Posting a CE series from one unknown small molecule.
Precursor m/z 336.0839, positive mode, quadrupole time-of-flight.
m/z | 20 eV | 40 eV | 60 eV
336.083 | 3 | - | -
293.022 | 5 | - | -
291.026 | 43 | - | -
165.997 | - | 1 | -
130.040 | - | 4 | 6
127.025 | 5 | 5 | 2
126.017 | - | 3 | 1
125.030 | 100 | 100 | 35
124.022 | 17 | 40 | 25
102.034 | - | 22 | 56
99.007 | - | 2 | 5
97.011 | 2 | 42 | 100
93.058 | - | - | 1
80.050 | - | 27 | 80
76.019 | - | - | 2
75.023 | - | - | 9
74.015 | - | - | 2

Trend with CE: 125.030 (C6H7NS+) dominant early, 97.011 (C5H5S+) dominant late.
Ion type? [M+H]+. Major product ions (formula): 291.026 C13H11N2O2S2+; 125.030 C6H7NS+; 124.022 C6H6NS+; 102.034 C7H4N+; 97.011 C5H5S+. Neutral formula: C15H17N3O2S2. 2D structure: CN(C)C(CNS(=O)(=O)c1ccc(C#N)cc1)c1cccs1.
